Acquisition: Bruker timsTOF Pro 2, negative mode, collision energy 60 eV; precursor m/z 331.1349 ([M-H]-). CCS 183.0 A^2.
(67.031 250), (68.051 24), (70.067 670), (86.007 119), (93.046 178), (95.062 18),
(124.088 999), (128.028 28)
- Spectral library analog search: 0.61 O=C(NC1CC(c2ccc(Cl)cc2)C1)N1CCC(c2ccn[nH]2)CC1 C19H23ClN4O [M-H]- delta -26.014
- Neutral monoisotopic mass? 332.1419
- Candidate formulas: C15H20N6OS (+0.7 ppm), C11H23ClF2N4O3 (-1.5 ppm), C20H22F2S (+3.5 ppm), C10H20F4N6S (+4.7 ppm); 53 CHNOPSFCl formulas within 10 ppm
- Give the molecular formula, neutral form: C15H20N6OS
- Label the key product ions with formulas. 124.088 C6H10N3-; 93.046 C5H5N2-; 70.067 C4H8N-; 67.031 C3H3N2-
- Structure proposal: CCc1nsc(N2CCCN(C(=O)Nc3cccnc3)CC2)n1
